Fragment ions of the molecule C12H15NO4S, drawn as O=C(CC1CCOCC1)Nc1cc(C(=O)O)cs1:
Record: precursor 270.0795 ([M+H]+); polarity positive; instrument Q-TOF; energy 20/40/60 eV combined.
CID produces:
strong (>30%): 83.0498 [C5H7O+] 126.0011 [C5H4NOS+]
medium (5-30%): 98.0063 [C4H4NS+] 127.0757 [C7H11O2+] 144.0121 [C5H6NO2S+]
weak (<5%): 79.0550 [C6H7+] 81.0706 [C6H9+] 100.0220 [C4H6NS+] 123.9856 [C5H2NOS+] 141.9960 [C5H4NO2S+] 252.0697 [C12H14NO3S+] 270.0791 [C12H16NO4S+]
CCS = 164.0
